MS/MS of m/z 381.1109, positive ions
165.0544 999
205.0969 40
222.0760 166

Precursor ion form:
[M+H]+
Q: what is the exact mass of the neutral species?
380.1042
Candidate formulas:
C17H20N2O6S (-1.5 ppm), C13H16F4N6OS (-1.6 ppm), C15H20ClF3N4S (-3.4 ppm); 78 CHNOPSFCl formulas within 5 ppm
What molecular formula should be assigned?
C17H20N2O6S
Compound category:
Carboxylic acids and derivatives / Amino acids, peptides, and analogues
Anyone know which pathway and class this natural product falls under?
Amino acids and Peptides > β-lactams > Penicillins
State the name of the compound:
methicillin
Predicted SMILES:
COc1cccc(OC)c1C(=O)NC1C(=O)N2C1SC(C)(C)C2C(=O)O
Organism(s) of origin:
Tanacetum argenteum
Instrument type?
Orbitrap ID-X
Which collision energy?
NCE 30%
